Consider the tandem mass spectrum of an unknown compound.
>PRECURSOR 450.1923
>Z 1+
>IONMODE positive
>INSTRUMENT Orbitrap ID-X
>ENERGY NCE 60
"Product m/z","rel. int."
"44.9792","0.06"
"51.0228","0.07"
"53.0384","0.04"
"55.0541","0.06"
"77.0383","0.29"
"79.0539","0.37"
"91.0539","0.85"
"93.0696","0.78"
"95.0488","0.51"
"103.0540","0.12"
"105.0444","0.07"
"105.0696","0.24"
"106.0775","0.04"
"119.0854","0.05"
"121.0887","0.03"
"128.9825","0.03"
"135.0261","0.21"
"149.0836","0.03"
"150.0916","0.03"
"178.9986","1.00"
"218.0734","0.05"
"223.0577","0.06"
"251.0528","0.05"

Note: [M+H]+ assumed; M = 450.1923 - 1.0073 = 449.1850 Da.
Candidates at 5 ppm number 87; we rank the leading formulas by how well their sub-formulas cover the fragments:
C27H31NOS2 +0.7 ppm, 99%
C19H27N7O4S +1.1 ppm, 99%
C16H28FN7O5S -1.4 ppm, 98%
Equally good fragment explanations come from C27H31NOS2 and C19H27N7O4S. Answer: C27H31NOS2, with +0.7 ppm error and RDBE 13.
Fragments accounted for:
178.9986 C9H7S2+, loss of C18H25NO
105.0696 C8H9+, loss of C19H23NOS2
95.0488 C6H7O+, loss of C21H25NS2
93.0696 C7H9+, loss of C20H23NOS2
91.0539 C7H7+, loss of C20H25NOS2; benzyl/tropylium
79.0539 C6H7+, loss of C21H25NOS2
77.0383 C6H5+, loss of C21H27NOS2; phenyl
The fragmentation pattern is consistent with CCN(CC=CC#CC(C)(C)C)Cc1cccc(OCc2cc(-c3ccsc3)cs2)c1, formula C27H31NOS2.
Which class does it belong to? Bi- and oligothiophenes
